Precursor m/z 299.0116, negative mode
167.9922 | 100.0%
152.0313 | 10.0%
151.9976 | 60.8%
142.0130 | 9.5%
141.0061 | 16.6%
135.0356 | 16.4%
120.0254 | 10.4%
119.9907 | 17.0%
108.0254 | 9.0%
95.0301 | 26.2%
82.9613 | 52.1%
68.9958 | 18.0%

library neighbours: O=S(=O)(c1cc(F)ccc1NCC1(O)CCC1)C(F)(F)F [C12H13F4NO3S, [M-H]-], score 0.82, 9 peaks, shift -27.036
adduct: [M-H]-
neutral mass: 300.0192
candidate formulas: C7H11ClFN4O4P (-0.6 ppm), C9H8F4N2O3S (-1.0 ppm), C8H11Cl2FN4O3 (-1.2 ppm), C8H7F3N2O7 (-5.5 ppm), C9H5F5N2O4 (+6.4 ppm); 70 CHNOPSFCl formulas within 10 ppm
formula: C9H8F4N2O3S
fragments: 167.9922 C7H3FNOS-; 142.0130 C6H5FNS-; 120.0254 C7H3FN-; 95.0301 C6H4F-; 68.9958 CF3-
smiles: c1cc(NCC(N)=O)c(S(=O)(=O)C(F)(F)F)cc1F
instrument: Bruker timsTOF Pro 2
collision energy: 60 eV
ccs: 148.3
